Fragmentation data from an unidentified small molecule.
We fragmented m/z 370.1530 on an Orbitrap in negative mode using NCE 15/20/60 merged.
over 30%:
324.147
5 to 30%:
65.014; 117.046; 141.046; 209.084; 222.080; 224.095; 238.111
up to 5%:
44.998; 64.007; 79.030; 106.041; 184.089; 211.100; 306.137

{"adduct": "[M+HCOO]-", "formula": "C17H19N5O2", "smiles": "Cc1nc(NCC2(O)CCOC2)c2cnn(-c3ccccc3)c2n1"}
